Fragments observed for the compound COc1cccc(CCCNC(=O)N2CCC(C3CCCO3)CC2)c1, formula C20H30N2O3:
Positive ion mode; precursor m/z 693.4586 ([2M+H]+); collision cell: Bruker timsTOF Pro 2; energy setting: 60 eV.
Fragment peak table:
114.0921 ... 2 = C6H12NO+
138.1281 ... 43 = C9H16N+
156.1393 ... 100 = C9H18NO+
182.1184 ... 38 = C10H16NO2+
347.2324 ... 5 = C20H31N2O3+
CCS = 268.6
